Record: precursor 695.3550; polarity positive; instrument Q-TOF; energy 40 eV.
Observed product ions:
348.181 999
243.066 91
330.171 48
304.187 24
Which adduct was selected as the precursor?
[2M+H]+
Neutral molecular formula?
C19H25NO5
Proposed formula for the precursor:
C38H51N2O10+
Best-matching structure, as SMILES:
CC(C)(C)CN1C(=O)CCC(C(=O)O)C1c1cccc2c1OCCO2
